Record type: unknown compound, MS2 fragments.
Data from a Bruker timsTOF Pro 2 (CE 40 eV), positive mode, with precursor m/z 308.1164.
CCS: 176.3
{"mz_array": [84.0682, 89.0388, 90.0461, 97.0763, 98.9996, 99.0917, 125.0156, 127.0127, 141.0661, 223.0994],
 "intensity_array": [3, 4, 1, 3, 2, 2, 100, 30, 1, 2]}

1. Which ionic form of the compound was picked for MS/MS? [M+H-NH3]+
2. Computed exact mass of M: 324.1353
3. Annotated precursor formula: C15H19ClN3O2+
4. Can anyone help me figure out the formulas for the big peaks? 125.0156 C7H6Cl+; 97.0763 C5H9N2+; 89.0388 C7H5+
5. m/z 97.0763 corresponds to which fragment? C5H9N2+
6. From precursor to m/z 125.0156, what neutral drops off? C8H13N3O2
7. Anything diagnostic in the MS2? 125.0156 = chlorobenzyl
8. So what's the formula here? C15H21ClN4O2
9. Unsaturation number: 7
10. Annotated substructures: amide, imide, tertiary amine, urea, benzene ring, piperazine, aryl chloride
11. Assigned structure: N1(CCC(=O)NC(N)=O)CCN(Cc2ccc(Cl)cc2)CC1
